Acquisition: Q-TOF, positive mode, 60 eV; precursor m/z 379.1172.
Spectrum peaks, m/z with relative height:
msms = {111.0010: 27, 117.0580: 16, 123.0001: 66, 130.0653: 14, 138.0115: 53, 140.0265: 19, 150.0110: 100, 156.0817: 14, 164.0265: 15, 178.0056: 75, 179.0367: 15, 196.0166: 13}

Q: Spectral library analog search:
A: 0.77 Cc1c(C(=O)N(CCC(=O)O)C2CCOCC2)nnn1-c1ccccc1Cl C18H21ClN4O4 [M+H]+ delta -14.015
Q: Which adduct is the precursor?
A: [M+H]+
Q: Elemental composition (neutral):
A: C17H19ClN4O4
Q: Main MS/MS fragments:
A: 117.0580 C8H7N+, 111.0010 C6H4Cl+
Q: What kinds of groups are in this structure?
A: carboxylic acid, amide, benzene ring, aryl chloride
Q: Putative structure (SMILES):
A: O=C(O)CCN(CC1CCCO1)C(=O)c1cn(-c2ccccc2Cl)nn1
